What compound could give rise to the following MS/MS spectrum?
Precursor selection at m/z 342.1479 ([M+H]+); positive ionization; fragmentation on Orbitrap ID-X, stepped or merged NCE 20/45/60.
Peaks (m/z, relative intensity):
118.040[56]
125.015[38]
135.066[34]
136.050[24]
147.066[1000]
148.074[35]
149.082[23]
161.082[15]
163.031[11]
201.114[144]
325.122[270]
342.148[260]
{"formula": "C18H20ClN5", "groups": "primary amine, aniline nitrogen, benzene ring, piperidine, pyrimidine, aryl chloride", "smiles": "NC1(Cc2ccc(Cl)cc2)CCN(c2ncnc3[nH]ccc23)CC1"}
